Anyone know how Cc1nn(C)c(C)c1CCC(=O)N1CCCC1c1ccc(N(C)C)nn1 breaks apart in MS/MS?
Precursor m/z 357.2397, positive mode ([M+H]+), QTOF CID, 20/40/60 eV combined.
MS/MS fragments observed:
MAJOR: 357.2403 [C19H29N6O+], 176.1188 [C10H14N3+]
MODERATE: 193.1455 [C10H17N4+], 123.0923 [C7H11N2+], 161.0951, 133.0780 [C8H9N2+], 164.1189 [C9H14N3+], 124.0884 [C6H10N3+], 174.1032 [C10H12N3+]
MINOR: 131.0613 [C8H7N2+], 118.0528 [C7H6N2+], 160.0875 [C9H10N3+], 106.0655 [C7H8N+], 146.0720 [C8H8N3+], 118.0655 [C8H8N+]
